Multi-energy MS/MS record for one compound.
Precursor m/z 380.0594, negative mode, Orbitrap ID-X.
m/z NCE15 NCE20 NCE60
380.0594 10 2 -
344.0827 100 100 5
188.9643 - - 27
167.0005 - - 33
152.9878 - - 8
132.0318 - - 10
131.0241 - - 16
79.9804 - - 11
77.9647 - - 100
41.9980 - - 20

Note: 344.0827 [C14H19ClN3O3S-] is the top peak at low CE, replaced by 77.9647 [NO2S-] once the energy is high.
Selected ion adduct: [M+Cl]-. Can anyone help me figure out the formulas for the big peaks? 344.0827 C14H19ClN3O3S-; 167.0005 C7H4ClN2O-; 132.0318 C7H4N2O-; 131.0241 C7H3N2O-; 79.9804 H2NO2S-; 77.9647 NO2S-; 41.9980 CNO-. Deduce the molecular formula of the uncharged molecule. C14H20ClN3O3S. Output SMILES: CC1CCCC(C)N1NC(=O)c1ccc(Cl)c(S(N)(=O)=O)c1. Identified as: clopamide.
